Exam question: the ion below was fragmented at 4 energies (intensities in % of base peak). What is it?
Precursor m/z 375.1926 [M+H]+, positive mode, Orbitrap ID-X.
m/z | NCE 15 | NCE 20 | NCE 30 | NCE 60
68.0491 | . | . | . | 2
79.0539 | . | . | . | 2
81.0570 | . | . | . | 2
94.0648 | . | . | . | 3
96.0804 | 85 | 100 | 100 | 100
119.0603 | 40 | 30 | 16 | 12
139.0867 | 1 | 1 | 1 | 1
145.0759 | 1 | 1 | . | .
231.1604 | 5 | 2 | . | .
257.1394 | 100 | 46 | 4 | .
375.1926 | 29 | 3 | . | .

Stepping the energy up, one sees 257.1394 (C14H17N4O+) lose its lead to 96.0804 (C6H10N+).
FORMULA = C21H22N6O
CLASS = N-phenylureas
SMILES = CN1CCC(NC(=O)Nc2ccc(C#N)cc2)CC1c1nc2ccccc2[nH]1
NAME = Glasdegib
